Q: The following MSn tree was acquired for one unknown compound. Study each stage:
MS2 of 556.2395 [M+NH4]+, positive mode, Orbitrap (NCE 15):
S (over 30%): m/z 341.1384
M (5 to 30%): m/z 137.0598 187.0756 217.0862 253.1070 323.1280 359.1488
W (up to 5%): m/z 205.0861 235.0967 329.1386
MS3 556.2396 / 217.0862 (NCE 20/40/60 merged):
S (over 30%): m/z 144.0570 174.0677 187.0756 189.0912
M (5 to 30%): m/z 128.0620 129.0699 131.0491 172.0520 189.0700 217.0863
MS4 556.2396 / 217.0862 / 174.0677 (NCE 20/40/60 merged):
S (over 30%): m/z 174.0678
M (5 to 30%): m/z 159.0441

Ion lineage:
C26H38NO12+, minus C13H25NO9 gives C13H13O3+, minus C2H3O gives C11H10O2+
1. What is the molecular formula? C26H34O12
2. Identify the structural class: Lignans, neolignans and related compounds > Lignan glycosides
3. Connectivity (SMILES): COc1cc2c(cc1O)C(c1ccc(OC3OC(CO)C(O)C(O)C3O)c(OC)c1)C(CO)C(O)(CO)C2
4. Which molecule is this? (+)-Cycloolivil glucoside
